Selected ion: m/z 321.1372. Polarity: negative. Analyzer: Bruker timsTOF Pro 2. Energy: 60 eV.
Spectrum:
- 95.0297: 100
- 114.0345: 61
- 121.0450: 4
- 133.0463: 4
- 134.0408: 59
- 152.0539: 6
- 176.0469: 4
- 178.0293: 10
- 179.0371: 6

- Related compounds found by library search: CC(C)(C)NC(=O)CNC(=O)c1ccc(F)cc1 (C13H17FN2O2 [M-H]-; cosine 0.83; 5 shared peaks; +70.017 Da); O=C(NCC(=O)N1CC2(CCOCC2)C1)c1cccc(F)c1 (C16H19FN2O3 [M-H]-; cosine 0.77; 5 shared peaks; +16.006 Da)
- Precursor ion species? [M-H]-
- Uncharged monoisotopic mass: 322.1441
- Chemical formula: C15H19FN4O3
- Which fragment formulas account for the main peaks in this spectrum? 152.0539 C8H7FNO-, 134.0408 C8H5FN-, 114.0345 C8H4N-, 95.0297 C6H4F-
- Translate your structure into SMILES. NC(=O)N1CCCN(C(=O)CNC(=O)c2cccc(F)c2)CC1
